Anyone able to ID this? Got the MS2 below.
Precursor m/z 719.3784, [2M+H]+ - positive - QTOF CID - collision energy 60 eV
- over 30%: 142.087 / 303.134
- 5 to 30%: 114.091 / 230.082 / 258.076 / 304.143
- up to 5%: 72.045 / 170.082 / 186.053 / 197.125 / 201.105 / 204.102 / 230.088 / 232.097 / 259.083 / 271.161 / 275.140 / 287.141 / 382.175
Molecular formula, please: C19H25N3O4. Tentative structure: Cc1ccc(C(=O)NC2CC2)cc1NC(=O)C1CCC(C(=O)N(C)C)O1.
